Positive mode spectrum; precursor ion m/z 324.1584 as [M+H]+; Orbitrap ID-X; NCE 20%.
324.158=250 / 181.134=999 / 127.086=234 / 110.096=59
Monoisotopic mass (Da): 323.1513. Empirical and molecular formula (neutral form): C15H22ClN5O. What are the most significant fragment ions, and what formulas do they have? 181.134 C10H17N2O+; 127.086 C6H11N2O+; 110.096 C7H12N+. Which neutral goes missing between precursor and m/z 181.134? C5H6ClN3. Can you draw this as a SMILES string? CN1CCC(N2CCC(N(C)c3ncc(Cl)cn3)CC2)C1=O.
